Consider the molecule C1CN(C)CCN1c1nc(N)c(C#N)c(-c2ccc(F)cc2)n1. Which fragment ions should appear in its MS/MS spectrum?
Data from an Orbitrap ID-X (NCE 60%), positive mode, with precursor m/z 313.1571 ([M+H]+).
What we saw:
mz <- c(42.0338, 44.0495, 58.0651, 67.0290, 69.0446, 84.0807, 92.0243, 122.0400, 171.0355, 187.0668, 188.0620, 189.0461, 213.0574, 214.0778, 215.0730, 229.0887, 230.0839, 239.0730, 256.0994, 282.1152)
intensity <- c(46, 95, 171, 91, 118, 45, 76, 115, 75, 25, 282, 112, 118, 58, 52, 127, 58, 31, 999, 30)
